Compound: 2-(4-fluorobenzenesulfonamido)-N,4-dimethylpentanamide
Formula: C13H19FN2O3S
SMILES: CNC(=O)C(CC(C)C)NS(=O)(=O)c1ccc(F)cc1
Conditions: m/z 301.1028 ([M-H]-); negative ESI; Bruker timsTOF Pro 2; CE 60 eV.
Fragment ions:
# HIGH (above 30% of base peak)
95.031 [C6H4F-] 110.042
# MID (5-30%)
78.974 [HNO2S-] 79.982 [H2NO2S-] 111.026 158.993 [C6H4FO2S-] 174.003 [C6H5FNO2S-]
# LOW (below 5%)
77.966 [NO2S-]
